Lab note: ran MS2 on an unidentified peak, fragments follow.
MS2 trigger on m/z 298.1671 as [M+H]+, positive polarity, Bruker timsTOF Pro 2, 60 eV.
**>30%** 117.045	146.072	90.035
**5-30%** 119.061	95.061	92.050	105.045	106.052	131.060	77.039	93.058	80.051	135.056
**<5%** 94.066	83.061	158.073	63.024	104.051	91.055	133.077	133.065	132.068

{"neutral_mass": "297.1590", "formula": "C16H19N5O", "rdbe": "10", "groups": "alcohol; aniline nitrogen; nitrile; pyridine; pyrrolidine; pyrazole", "smiles": "C(#N)c1nc(N2CC(CO)C(c3cnn(C)c3)C2)ccc1C"}
